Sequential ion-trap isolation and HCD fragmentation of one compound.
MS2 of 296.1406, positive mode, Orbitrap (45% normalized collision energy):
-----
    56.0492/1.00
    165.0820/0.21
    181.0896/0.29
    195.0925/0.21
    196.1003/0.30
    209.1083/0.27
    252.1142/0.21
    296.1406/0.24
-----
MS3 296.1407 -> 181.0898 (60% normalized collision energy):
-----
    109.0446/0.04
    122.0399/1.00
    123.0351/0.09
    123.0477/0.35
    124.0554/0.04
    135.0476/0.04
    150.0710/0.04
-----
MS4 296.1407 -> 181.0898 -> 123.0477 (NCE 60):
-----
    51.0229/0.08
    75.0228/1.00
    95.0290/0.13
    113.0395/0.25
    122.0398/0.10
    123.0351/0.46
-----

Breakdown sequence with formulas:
C14H19FN3O3+ -(C4H7N2O2)-> C10H12FNO+ -(C3H6O)-> C7H6FN+
Ionized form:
[M+H]+
Suggest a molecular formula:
C14H18FN3O3
Any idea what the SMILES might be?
NCC1CN(c2ccc(N3CCOCC3)c(F)c2)C(=O)O1
